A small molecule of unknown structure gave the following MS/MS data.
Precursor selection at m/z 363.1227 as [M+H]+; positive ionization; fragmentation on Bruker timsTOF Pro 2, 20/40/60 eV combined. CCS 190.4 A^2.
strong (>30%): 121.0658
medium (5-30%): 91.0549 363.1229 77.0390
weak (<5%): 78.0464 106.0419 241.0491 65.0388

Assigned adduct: [M+H]+. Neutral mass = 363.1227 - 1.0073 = 362.1154 Da.
We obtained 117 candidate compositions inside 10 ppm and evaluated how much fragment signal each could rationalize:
C22H18O5 0.0 ppm, 100%
C17H19ClN4O3 +2.4 ppm, 100%
C19H19FO6 -3.2 ppm, 100%
Same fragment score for C17H19ClN4O3 and C22H18O5; reported formula C17H19ClN4O3 (error +2.4 ppm, RDBE 10).
What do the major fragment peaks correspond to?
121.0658 C8H9O+, loss of C9H11ClN4O2
91.0549 C7H7+, loss of C10H13ClN4O3; benzyl/tropylium
78.0464 C6H6+, loss of C11H14ClN4O3
77.0390 C6H5+, loss of C11H15ClN4O3; phenyl
Matched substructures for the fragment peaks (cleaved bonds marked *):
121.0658 *Cc1cccc(OC)c1
91.0549 *Cc1cccc(*)c1
78.0464 *c1cccc(*)c1
77.0390 *c1cccc(*)c1
So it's COc1cccc(CNC(=O)c2nc(N3CCOCC3)ncc2Cl)c1, which fits C17H19ClN4O3.
